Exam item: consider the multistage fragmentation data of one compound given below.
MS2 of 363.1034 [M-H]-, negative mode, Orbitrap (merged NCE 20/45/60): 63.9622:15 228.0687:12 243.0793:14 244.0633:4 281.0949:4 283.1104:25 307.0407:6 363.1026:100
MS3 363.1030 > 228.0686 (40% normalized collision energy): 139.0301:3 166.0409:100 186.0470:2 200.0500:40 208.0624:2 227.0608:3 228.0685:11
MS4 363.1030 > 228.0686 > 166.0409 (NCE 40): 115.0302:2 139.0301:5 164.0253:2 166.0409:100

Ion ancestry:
C15H16FN6O2S- -(C4H9NO2S)-> C11H7FN5-
Question: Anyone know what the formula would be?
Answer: C15H17FN6O2S
Question: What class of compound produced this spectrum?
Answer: Bipyridines and oligopyridines
Question: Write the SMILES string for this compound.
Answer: CC(C)(C)NS(=O)(=O)c1cncc(-c2cc(F)c3nc(N)nn3c2)c1
